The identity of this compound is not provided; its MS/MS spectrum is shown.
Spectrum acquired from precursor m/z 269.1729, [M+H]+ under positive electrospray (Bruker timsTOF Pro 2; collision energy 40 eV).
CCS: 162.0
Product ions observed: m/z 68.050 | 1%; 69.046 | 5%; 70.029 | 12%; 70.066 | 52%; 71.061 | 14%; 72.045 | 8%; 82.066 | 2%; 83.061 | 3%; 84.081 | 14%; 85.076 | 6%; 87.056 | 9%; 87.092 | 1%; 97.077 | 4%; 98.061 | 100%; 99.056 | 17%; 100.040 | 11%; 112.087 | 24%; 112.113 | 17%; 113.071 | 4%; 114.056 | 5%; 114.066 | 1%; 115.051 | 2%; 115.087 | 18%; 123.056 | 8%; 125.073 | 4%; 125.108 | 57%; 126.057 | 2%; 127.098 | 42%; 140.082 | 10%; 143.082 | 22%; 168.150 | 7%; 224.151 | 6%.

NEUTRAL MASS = 268.1648
PRECURSOR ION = C11H21N6O2+
FRAGMENTS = 127.098 C5H11N4+, 98.061 C5H8NO+, 70.066 C4H8N+
FORMULA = C11H20N6O2
RDBE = 5
GROUPS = amide
SMILES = CC(NC(=O)C(C)n1nnnc1C(C)(C)C)C(N)=O
